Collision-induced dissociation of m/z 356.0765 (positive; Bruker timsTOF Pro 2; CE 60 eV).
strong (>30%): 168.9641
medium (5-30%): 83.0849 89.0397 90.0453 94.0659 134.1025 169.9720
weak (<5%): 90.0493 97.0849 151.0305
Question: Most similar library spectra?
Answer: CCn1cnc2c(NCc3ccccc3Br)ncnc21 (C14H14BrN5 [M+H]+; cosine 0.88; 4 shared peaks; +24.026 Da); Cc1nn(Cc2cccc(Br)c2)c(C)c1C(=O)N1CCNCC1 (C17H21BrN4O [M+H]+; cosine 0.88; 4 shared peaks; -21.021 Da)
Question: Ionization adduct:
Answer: [M+H]+
Question: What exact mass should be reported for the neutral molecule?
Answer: 355.0690
Question: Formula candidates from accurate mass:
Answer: C16H15F2NO4S (+0.7 ppm), C14H15ClFN5OS (+6.3 ppm), C14H18ClF3NO2P (-6.6 ppm), C12H17ClF2N3O3P (+7.9 ppm), C18H14ClN3O3 (-8.9 ppm); 109 CHNOPSFCl formulas within 10 ppm
Question: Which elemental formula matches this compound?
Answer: C16H15F2NO4S
Question: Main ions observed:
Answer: 90.0453 C7H6+
Question: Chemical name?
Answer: methyl (2S)-2-(3,5-difluorobenzenesulfonamido)-3-phenylpropanoate
Question: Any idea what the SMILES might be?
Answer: COC(=O)C(Cc1ccccc1)NS(=O)(=O)c1cc(F)cc(F)c1
